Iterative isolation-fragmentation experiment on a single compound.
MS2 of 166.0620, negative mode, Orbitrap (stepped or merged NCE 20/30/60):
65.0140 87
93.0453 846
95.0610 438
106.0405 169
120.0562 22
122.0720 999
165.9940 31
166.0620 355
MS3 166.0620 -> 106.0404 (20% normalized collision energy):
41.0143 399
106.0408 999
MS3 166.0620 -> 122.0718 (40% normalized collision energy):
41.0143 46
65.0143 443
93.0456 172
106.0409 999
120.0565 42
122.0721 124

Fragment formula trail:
C7H8N3O2- -(C2H4O2)-> C5H4N3-
C7H8N3O2- -(CO2)-> C6H8N3-
- What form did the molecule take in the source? [M-H]-
- what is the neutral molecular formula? C7H9N3O2
- Give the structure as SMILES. C(=O)(O)CNc1cc(C)ncn1
